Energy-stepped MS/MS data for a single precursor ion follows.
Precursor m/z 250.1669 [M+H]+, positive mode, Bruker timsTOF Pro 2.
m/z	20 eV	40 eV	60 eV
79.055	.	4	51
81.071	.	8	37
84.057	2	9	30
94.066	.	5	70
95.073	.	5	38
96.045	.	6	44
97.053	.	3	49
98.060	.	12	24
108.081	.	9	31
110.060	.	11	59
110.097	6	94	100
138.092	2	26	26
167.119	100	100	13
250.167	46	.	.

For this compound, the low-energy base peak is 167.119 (C9H15N2O+) and the high-energy base peak is 110.097 (C7H12N+).
1. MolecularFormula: C12H19N5O
2. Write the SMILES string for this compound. CN1CC2C(CCCN2Cc2cnnn2C)C1=O
